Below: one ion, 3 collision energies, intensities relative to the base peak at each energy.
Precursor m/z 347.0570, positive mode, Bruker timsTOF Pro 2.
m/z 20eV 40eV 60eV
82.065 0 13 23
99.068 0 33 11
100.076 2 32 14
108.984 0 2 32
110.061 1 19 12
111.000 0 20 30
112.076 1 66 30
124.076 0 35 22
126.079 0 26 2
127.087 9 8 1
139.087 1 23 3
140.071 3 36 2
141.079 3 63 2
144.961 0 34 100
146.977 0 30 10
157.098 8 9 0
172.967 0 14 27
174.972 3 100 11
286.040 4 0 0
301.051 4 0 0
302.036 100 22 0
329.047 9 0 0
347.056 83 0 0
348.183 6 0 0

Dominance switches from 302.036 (C13H14Cl2NO3+) to 144.961 (C6H3Cl2+) across the collision energy range.
{"adduct": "[M+H]+", "fragments": "302.036 C13H14Cl2NO3+; 174.972 C7H5Cl2O+; 146.977 C6H5Cl2+; 144.961 C6H3Cl2+; 141.079 C7H11NO2+; 140.071 C7H10NO2+; 139.087 C7H11N2O+; 126.079 C6H10N2O+", "formula": "C14H16Cl2N2O4", "smiles": "NC(=O)C1(O)CCCN(C(=O)COc2ccc(Cl)c(Cl)c2)C1"}
